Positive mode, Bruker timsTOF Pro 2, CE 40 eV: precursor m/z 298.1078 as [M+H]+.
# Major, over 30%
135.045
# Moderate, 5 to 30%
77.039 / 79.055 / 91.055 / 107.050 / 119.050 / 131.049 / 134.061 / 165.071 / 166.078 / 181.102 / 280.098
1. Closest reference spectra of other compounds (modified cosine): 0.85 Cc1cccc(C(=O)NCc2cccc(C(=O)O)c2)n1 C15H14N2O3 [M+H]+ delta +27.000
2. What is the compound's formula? C17H15NO4
3. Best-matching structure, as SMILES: O=C(O)c1cccc(CNC(=O)C2COc3ccccc32)c1
